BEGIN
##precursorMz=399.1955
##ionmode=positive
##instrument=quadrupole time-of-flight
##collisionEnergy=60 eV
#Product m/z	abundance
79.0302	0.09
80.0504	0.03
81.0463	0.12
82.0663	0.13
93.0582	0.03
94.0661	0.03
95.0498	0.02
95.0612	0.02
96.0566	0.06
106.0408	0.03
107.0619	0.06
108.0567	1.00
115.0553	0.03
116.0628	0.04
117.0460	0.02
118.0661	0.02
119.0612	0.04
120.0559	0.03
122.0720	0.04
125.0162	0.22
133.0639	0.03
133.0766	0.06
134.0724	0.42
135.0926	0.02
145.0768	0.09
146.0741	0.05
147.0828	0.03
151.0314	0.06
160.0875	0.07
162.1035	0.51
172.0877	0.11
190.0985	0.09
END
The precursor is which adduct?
[M+H]+
Monoisotopic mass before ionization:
398.1873
Which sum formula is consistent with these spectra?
C22H27ClN4O
What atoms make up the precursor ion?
C22H28ClN4O+
Can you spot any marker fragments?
125.0162 = chlorobenzyl
Putative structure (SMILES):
O=C(C1CCN(c2cnccn2)CC1)N1CCCCCC1c1ccc(Cl)cc1
